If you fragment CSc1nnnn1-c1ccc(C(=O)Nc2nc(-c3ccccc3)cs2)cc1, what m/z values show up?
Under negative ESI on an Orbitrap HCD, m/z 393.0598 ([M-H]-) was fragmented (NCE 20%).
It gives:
163.033 : 4; 174.025 : 36 [C9H6N2S-]; 185.046 : 10; 318.057 : 100; 393.059 : 20 [C18H13N6OS2-]
